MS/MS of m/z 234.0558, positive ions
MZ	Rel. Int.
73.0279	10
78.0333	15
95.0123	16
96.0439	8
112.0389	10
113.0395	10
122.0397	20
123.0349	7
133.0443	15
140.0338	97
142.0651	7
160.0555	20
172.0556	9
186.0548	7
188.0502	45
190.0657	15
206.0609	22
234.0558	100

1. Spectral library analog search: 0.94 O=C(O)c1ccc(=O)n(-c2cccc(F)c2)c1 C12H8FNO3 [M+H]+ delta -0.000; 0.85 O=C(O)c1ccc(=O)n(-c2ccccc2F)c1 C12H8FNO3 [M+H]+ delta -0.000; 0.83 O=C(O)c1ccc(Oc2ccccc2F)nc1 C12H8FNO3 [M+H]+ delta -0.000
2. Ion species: [M+H]+
3. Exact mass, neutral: 233.0488
4. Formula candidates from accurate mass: C8H7N7S (+0.7 ppm), C12H8FNO3 (-1.3 ppm), C7H8F5NO2 (+4.3 ppm); 9 CHNOPSFCl formulas within 5 ppm
5. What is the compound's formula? C12H8FNO3
6. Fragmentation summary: 206.0609 C11H9FNO2+, 188.0502 C11H7FNO+, 140.0338 C6H6NO3+
7. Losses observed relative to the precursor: CO (carbon monoxide) to 206.0609, CH2O2 (formic acid (or H2O + CO)) to 188.0502
8. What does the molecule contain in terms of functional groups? carboxylic acid, benzene ring, pyridine, aryl fluoride
9. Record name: 1-(4-fluorophenyl)-6-oxo-1,6-dihydropyridine-3-carboxylic acid
10. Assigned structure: O=C(O)c1ccc(=O)n(-c2ccc(F)cc2)c1
11. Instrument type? Orbitrap ID-X
12. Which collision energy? 45% (normalized)
